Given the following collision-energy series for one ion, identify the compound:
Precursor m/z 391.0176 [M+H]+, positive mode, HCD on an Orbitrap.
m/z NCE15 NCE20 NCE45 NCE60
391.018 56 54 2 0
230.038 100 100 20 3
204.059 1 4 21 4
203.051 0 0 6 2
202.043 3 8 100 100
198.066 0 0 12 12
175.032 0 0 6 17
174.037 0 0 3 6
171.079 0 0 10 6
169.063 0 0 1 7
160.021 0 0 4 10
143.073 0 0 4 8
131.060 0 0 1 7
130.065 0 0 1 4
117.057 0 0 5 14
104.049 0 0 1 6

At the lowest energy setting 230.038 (C11H8N3OS+) is the base peak; at the highest, 202.043 (C10H8N3S+) is.
{"formula": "C17H12Cl2N4OS", "smiles": "O=C(CSc1ccc(-c2cccnc2)nn1)Nc1cc(Cl)ccc1Cl"}
